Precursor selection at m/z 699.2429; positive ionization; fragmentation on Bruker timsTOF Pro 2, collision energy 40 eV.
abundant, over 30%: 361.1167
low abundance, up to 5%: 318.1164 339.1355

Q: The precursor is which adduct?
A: [2M+Na]+
Q: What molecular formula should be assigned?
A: C19H18N2O4
